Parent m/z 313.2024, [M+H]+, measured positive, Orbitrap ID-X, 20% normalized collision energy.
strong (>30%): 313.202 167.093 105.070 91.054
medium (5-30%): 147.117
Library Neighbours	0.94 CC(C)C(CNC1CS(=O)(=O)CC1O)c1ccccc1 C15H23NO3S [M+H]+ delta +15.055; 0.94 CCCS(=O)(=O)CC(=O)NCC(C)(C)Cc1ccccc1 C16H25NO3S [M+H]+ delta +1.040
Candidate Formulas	C18H24N4O (+0.4 ppm), C8H22F2N10O (+1.6 ppm), C10H28N6O3S (+2.4 ppm), C15H25FN4O2 (-3.3 ppm), C16H29N2O2P (-4.9 ppm); 10 CHNOPSFCl formulas within 5 ppm
Formula	C18H24N4O
Fragments	167.093 C7H11N4O+; 147.117 C11H15+; 105.070 C8H9+; 91.054 C7H7+
Smiles	CC(C)CC(NC(=O)C1CCn2ncnc2C1)c1ccccc1
